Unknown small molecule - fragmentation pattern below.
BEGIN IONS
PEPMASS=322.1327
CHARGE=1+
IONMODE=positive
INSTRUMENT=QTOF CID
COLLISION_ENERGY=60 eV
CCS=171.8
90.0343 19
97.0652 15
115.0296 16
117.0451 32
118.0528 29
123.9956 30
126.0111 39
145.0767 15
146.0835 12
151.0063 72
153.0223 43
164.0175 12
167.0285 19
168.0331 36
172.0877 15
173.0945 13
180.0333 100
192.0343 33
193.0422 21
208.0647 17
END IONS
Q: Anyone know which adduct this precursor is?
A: [M+H]+
Q: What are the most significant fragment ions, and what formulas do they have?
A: 180.0333 C8H7ClN3+, 168.0331 C7H7ClN3+, 153.0223 C7H6ClN2+, 151.0063 C7H4ClN2+, 126.0111 C6H5ClN+
Q: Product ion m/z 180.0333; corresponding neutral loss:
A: C8H14O2
Q: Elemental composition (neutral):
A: C16H20ClN3O2
Q: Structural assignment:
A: Cc1c(Cl)cnc(N2CC(C)OC3(CCCOC3)C2)c1C#N
